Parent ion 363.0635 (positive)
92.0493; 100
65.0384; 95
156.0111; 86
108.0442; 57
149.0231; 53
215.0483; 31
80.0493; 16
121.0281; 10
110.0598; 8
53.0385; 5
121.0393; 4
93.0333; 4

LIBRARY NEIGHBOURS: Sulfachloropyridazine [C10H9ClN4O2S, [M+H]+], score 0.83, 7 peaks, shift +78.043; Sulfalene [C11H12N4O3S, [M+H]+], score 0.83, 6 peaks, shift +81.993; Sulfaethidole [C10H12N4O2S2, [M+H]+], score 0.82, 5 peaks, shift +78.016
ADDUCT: [M+H]+
FORMULA: C16H14N2O6S
FRAGMENTS: 156.0111 C6H6NO2S+; 149.0231 C8H5O3+; 92.0493 C6H6N+
CLASS: Benzene and substituted derivatives / Anilides
SMILES: CC(=O)NS(=O)(=O)c1ccc(NC(=O)c2ccccc2C(=O)O)cc1
NAME: Phthalylsulfacetamide
INSTRUMENT: Orbitrap ID-X, MSn scans merged into one pseudo-MS2
COLLISION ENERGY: stepped or merged NCE 15/20/40/60
